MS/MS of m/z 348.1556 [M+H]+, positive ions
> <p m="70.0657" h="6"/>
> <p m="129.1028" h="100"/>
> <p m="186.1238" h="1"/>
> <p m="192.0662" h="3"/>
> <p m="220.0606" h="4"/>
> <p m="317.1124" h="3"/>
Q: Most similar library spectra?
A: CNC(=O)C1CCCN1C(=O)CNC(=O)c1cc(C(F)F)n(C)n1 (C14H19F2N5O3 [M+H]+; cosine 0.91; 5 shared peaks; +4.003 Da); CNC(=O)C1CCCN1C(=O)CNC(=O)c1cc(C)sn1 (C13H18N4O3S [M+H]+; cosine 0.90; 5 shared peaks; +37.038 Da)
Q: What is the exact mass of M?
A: 347.1481
Q: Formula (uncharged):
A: C17H21N3O5
Q: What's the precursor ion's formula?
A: C17H22N3O5+
Q: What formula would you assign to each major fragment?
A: 220.0606 C11H10NO4+, 129.1028 C6H13N2O+, 70.0657 C4H8N+
Q: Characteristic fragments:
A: 70.0657 = pyrrolinium (proline/pyrrolidine immonium)
Q: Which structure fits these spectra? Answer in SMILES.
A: C(=O)(NC)C1CCCN1C(=O)CNC(=O)Cc1cccc(C(=O)O)c1
Q: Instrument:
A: Bruker timsTOF Pro 2
Q: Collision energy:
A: 20 eV
Q: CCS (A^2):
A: 176.7
